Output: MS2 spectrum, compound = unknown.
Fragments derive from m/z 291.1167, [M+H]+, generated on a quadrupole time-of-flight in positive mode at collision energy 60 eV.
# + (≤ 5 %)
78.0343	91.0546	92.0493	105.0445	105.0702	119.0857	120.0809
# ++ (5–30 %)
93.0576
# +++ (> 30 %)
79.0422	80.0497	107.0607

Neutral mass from [M+H]+: 291.1167 - 1.0073 = 290.1094 Da.
formula_candidates=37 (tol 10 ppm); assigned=C15H18N2O2S; error=+1.8 ppm; rdbe=8
Diagnostic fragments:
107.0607 C6H7N2+, loss of C9H12O2S
93.0576 C6H7N+, loss of C9H12NO2S
92.0493 C6H6N+, loss of C9H13NO2S
80.0497 C5H6N+, loss of C10H13NO2S
79.0422 C5H5N+, loss of C10H14NO2S
78.0343 C5H4N+, loss of C10H15NO2S
Putative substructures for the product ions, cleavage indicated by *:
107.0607 *NCc1cccnc1
93.0576 *Cc1cccnc1
92.0493 *Cc1cccnc1
80.0497 *c1cccnc1
Correct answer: Cc1ccc(S(=O)(=O)NCc2cccnc2)c(C)c1C with formula C15H18N2O2S
